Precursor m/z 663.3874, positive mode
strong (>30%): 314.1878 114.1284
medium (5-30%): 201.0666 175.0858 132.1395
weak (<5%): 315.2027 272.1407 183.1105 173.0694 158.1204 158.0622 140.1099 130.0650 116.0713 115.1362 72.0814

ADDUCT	[2M+H]+
FORMULA	C18H25N3O3
FRAGMENTS	314.1878 C18H24N3O2+; 132.1395 C7H18NO+; 114.1284 C7H16N+
RDBE	8
GROUPS	alcohol; urea; benzene ring; pyridine
SMILES	O=C(NCc1cc(=O)[nH]c2ccccc12)N(CC(C)(C)O)C(C)C
INSTRUMENT	Bruker timsTOF Pro 2
COLLISION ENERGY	60 eV
CCS	252.8
